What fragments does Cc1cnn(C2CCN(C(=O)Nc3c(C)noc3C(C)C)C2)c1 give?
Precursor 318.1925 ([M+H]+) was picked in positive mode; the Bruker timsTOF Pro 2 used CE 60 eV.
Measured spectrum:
big peaks, > 30 %: 135.0921 [C8H11N2+] 120.0686 [C7H8N2+] 95.0609 [C5H7N2+] 93.0577 [C6H7N+] 83.0611 [C4H7N2+] 80.0502 [C5H6N+] | mid-size peaks, 5–30 %: 108.0814 [C7H10N+] 94.0654 [C6H8N+]
CCS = 179.0
